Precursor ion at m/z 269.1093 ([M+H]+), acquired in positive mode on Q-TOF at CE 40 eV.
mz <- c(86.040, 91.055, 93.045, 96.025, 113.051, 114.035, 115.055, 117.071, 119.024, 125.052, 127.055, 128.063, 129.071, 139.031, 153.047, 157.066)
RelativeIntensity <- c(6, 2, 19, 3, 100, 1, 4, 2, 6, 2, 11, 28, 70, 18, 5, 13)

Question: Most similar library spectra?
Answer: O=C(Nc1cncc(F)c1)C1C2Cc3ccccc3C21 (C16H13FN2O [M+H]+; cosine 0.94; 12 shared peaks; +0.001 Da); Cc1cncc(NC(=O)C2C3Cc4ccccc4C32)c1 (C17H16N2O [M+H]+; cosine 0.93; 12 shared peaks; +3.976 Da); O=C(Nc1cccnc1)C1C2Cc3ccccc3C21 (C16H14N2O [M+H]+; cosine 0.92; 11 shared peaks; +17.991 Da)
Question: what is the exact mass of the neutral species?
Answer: 268.1012
Question: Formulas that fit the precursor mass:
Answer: C13H14F2N2O2 (-1.2 ppm), C14H18FO2P (-3.1 ppm), C16H13FN2O (+3.1 ppm), C16H16N2S (-5.2 ppm), C19H12N2 (+7.4 ppm); 24 CHNOPSFCl formulas within 10 ppm
Question: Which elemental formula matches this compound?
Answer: C16H13FN2O
Question: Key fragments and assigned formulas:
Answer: 139.031 C6H4FN2O+, 113.051 C5H6FN2+, 93.045 C5H5N2+
Question: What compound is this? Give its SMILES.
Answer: O=C(Nc1ccc(F)nc1)C1C2Cc3ccccc3C21
